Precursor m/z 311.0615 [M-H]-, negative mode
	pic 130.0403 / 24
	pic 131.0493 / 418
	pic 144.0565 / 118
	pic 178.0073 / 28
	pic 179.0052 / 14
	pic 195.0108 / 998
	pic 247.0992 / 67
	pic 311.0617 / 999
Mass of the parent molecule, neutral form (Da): 312.0681
Candidate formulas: C15H12N4O2S (+2.2 ppm), C13H19Cl2FO3 (-2.4 ppm), C12H10F6N2O (-3.1 ppm), C11H20O6S2 (-4.3 ppm), C8H15F3O9 (+6.3 ppm); 74 CHNOPSFCl formulas within 10 ppm
Elemental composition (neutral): C15H12N4O2S
Can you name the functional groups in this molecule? aniline nitrogen; nitrile; sulfonamide; benzene ring; pyrazole
Enter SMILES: N#Cc1ccccc1CS(=O)(=O)Nc1ccc2[nH]ncc2c1
Compound: 1-(2-cyanophenyl)-N-(1H-indazol-5-yl)methanesulfonamide
Instrument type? Bruker timsTOF Pro 2
Which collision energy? 20 eV
Collision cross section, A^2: 169.1
